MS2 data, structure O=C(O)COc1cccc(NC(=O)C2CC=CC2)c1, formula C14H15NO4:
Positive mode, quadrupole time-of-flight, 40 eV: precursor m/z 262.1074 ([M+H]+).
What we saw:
77.039:19 <C6H5+>
90.035:17 <C6H4N+>
92.050:63 <C6H6N+>
94.066:36 <C6H8N+>
104.051:21 <C7H6N+>
118.030:16 <C7H4NO+>
122.061:100 <C7H8NO+>
148.041:21 <C8H6NO2+>
Ion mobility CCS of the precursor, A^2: 158.8
